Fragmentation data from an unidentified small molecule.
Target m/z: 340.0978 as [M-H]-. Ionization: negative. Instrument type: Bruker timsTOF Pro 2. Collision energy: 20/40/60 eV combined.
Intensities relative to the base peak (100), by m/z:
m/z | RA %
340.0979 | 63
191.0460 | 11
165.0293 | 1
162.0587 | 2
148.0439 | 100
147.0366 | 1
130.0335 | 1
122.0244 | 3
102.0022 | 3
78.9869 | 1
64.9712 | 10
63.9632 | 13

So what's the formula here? C14H19N3O5S. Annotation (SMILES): O=C(NCCS(=O)(=O)NCC1CCC1)c1ccc([N+](=O)[O-])cc1. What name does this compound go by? N-{2-[(cyclobutylmethyl)sulfamoyl]ethyl}-4-nitrobenzamide.
